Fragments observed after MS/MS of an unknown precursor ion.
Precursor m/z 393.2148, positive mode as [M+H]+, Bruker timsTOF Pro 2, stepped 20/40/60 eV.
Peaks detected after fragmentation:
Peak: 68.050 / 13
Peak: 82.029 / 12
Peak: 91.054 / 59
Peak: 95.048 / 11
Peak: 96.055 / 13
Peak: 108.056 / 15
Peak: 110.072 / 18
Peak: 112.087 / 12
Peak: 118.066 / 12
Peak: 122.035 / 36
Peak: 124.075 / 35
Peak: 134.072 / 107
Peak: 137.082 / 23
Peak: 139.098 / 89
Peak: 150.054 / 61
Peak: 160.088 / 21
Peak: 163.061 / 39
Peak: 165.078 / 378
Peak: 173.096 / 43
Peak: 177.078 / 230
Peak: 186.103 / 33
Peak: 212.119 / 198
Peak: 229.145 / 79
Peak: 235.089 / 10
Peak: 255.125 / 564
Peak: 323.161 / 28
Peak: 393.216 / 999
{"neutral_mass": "392.2073", "precursor_ion": "C20H25N8O+", "fragments": "255.125 C14H15N4O+, 229.145 C13H17N4+, 212.119 C13H14N3+, 177.078 C8H9N4O+, 165.078 C7H9N4O+, 139.098 C6H11N4+, 134.072 C7H8N3+, 91.054 C7H7+", "formula": "C20H24N8O", "groups": "urea, benzene ring, pyrimidine", "smiles": "CN(C)c1ncc(NC(=O)NC2CCc3nnc(Cc4ccccc4)n3C2)cn1"}
